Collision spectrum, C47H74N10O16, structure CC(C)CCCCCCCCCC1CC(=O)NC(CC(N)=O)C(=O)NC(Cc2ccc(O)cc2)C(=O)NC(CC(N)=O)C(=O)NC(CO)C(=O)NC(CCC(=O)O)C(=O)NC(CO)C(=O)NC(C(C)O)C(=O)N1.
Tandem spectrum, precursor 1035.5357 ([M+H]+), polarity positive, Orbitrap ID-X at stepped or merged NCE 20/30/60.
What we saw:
Intense (30-100%) at m/z 84.044 91.054 136.076 198.222 278.113 341.280 354.276.
Moderate (5-30%) at m/z 70.028 87.055 107.049 188.071 233.092.
